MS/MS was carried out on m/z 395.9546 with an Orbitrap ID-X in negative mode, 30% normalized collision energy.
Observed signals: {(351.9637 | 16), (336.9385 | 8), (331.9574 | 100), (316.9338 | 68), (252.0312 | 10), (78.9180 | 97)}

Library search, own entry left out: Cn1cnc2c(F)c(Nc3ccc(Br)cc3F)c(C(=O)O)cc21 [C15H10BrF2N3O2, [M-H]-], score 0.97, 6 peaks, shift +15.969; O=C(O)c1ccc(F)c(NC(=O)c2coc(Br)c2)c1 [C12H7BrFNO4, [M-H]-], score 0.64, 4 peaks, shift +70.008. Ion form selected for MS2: [M-H]-. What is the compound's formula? C15H10BrClFN3O2. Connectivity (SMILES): Cn1cnc2c(F)c(Nc3ccc(Br)cc3Cl)c(C(=O)O)cc21.
